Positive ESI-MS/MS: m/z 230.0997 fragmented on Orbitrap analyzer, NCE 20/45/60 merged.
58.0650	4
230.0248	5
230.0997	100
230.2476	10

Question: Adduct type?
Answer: [M+Na]+
Question: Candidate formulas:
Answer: C8H17NO5 (-0.9 ppm)
Question: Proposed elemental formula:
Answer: C8H17NO5
Question: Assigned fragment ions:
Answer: 58.0650 C3H8N+
Question: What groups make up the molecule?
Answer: alcohol, tertiary amine, piperidine
Question: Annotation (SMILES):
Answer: OC1CN(CCO)C(CO)C(O)C1O
Question: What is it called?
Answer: Miglitol
